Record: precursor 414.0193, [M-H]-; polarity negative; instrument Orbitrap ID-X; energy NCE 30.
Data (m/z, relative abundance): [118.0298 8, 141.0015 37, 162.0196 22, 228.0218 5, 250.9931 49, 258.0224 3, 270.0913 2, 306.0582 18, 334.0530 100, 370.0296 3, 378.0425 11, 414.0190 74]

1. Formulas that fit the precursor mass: C13H10F5N3O5S (+1.1 ppm), C19H11FNO7P (+2.1 ppm), C12H21Cl2F2NO4S2 (+2.1 ppm), C10H12ClF2N7O5S (-2.8 ppm), C20H14ClNO5S (-3.7 ppm); 126 CHNOPSFCl formulas within 5 ppm
2. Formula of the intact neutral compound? C20H14ClNO5S
3. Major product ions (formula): 334.0530 C19H12NO3S-, 250.9931 C12H8ClO2S-, 141.0015 C6H5O2S-
4. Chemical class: Anilides
5. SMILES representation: O=C(Nc1ccccc1C(=O)O)c1cc(S(=O)(=O)c2ccccc2)ccc1Cl
